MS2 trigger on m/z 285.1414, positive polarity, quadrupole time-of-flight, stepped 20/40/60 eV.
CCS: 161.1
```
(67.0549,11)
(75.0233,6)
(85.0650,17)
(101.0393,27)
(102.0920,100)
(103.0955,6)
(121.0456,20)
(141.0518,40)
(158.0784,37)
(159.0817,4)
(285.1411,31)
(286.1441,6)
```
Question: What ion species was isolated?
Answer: [M+H]+
Question: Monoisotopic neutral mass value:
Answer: 284.1336
Question: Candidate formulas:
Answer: C15H22FO2P (-0.1 ppm), C14H18F2N2O2 (+1.7 ppm), C11H19F3N2O3 (-2.3 ppm), C8H20N4O7 (+3.3 ppm), C16H25ClS (-8.5 ppm); 22 CHNOPSFCl formulas within 10 ppm
Question: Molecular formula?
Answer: C14H18F2N2O2
Question: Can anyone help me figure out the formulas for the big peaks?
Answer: 158.0784 C8H10F2N+; 141.0518 C8H7F2+; 102.0920 C5H12NO+; 85.0650 C5H9O+; 75.0233 C6H3+; 67.0549 C5H7+
Question: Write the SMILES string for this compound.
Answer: O=C(NCCc1cc(F)ccc1F)NCC1CCOC1
Question: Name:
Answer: 1-[2-(2,5-difluorophenyl)ethyl]-3-[(oxolan-3-yl)methyl]urea
